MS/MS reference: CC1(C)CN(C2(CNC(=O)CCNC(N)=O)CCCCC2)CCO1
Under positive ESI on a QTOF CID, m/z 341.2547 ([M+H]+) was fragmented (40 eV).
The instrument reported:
- MODERATE (5-30%): 72.0447 / 139.0362 / 166.1237
- MAJOR (above 30% of base peak): 95.0861 / 112.1129 / 115.0509 / 116.1078 / 164.0312 / 182.0419 / 183.1496 / 209.1290
